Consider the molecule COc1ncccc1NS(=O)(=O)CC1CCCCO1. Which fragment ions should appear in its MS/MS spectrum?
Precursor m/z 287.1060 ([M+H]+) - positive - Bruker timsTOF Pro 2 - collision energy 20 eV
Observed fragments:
 ProductMz         RA
=====================
   81.0707       17.1
   99.0812        5.5
  107.0373        5.5
  110.0481        8.8
  123.0553        5.1
  124.0635       96.0
  137.0713       12.0
  163.0428        7.1
  171.0228        3.5
  187.0175       27.1
  190.1107        2.6
  191.1183        2.9
  205.1341        2.4
  208.1213        5.2
  223.1446       34.0
  287.1067      100.0
CCS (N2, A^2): 164.0
